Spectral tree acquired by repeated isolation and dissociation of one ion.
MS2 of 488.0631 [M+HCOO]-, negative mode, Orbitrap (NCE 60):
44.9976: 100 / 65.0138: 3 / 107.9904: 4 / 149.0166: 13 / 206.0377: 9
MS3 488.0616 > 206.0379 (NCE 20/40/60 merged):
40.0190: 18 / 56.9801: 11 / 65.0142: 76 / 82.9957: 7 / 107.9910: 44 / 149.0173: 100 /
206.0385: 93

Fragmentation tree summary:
C18H22N3O7S3- -(C9H14O6S2)-> C9H8N3OS-
Question: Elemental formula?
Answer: C17H21N3O5S3
Question: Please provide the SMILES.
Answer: CN(C(=O)c1cc(-c2cccs2)n(C2CCS(=O)(=O)C2)n1)C1CCS(=O)(=O)C1
